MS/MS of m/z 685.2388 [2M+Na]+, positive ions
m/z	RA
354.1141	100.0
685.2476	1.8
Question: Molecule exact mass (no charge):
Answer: 331.1245
Question: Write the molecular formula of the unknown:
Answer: C16H15F2N5O
Question: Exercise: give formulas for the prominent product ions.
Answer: 354.1141 C16H15F2N5NaO+
Question: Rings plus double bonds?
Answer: 11
Question: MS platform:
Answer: Bruker timsTOF Pro 2
Question: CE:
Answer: stepped 20/40/60 eV
Question: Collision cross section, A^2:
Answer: 281.5
